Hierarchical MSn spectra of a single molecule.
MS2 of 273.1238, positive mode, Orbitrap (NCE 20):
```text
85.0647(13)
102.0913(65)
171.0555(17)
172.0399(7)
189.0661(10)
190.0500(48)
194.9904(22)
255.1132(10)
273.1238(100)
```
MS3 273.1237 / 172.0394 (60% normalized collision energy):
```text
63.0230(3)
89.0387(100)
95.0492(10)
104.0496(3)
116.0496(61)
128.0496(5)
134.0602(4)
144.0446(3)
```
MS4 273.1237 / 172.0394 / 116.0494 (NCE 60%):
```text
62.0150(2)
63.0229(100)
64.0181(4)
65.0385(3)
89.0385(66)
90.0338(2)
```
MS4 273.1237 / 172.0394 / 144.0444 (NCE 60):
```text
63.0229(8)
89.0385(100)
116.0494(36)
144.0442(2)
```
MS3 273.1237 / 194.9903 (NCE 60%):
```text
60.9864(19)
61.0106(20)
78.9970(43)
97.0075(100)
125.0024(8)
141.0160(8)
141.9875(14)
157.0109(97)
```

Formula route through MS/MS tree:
C15H17N2O3+, minus C5H11NO gives C10H6NO2+, minus C2O2 gives C8H6N+
C15H17N2O3+, minus C5H11NO gives C10H6NO2+, minus CO gives C9H6NO+
1. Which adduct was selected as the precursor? [M+H]+
2. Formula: C15H16N2O3
3. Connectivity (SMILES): c1ccc2c(=O)c(C(=O)NCC3CCCO3)c[nH]c2c1
